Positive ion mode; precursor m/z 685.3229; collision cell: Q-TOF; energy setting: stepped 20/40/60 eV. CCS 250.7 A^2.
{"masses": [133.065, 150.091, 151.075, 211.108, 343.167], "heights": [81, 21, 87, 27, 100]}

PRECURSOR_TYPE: [2M+H]+
Molecular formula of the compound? C19H22N2O4
Annotated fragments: 343.167 C19H23N2O4+, 211.108 C10H15N2O3+, 151.075 C9H11O2+, 150.091 C9H12NO+, 133.065 C9H9O+
Report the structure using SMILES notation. COc1ccc(CNC(=O)NC2c3ccccc3CC2O)cc1OC
